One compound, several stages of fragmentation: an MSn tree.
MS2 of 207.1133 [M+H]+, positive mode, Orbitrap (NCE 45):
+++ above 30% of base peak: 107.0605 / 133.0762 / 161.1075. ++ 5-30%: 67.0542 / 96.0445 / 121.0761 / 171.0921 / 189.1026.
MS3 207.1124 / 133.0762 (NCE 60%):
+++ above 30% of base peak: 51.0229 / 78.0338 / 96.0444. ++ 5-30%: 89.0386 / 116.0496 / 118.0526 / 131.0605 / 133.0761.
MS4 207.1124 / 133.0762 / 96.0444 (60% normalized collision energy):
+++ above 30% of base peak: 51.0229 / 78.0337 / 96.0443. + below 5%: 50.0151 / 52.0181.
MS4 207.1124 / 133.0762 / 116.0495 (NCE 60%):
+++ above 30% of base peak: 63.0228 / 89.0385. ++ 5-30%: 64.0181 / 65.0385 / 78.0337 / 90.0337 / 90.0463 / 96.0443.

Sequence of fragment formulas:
C11H15N2O2+, minus C3H6O2 gives C8H9N2+, minus H3N gives C8H6N+
FORMULA: C11H14N2O2
SMILES: O=C(O)C1CCCN(c2ccccn2)C1
